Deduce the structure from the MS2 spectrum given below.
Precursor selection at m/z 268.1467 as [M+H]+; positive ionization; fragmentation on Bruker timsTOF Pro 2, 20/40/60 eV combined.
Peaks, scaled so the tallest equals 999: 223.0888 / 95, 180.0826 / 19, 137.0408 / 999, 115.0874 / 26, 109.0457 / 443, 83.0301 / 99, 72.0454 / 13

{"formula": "C13H18FN3O2", "smiles": "Cc1cc(F)ccc1C(=O)NCCNC(=O)N(C)C"}
